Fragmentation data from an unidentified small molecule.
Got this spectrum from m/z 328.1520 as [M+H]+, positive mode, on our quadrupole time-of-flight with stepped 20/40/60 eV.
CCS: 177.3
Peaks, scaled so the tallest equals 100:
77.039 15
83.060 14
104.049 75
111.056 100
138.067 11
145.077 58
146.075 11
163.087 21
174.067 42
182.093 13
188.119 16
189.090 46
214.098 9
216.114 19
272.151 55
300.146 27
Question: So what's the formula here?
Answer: C15H17N7O2
Question: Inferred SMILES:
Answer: Cc1noc(C(C)NC(=O)C(C)n2nnc(-c3ccccc3)n2)n1
